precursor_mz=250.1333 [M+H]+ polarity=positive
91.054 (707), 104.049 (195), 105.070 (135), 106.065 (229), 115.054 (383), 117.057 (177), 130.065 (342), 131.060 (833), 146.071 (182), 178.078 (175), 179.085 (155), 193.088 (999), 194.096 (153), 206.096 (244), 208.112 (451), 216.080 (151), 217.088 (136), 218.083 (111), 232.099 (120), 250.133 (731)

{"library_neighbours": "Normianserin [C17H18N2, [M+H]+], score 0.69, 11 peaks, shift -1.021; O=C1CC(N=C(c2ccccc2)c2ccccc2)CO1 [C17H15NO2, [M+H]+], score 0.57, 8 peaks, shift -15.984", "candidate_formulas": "C8H19N5O2S (+0.3 ppm), C6H13F2N9 (-0.7 ppm), C8H16F5N3 (-1.7 ppm), C16H15N3 (-2.3 ppm)", "formula": "C16H15N3", "smiles": "NC1=NCC2c3ccccc3Cc3ccccc3N12", "name": "epinastine", "instrument": "Orbitrap ID-X", "collision_energy": "NCE 60"}
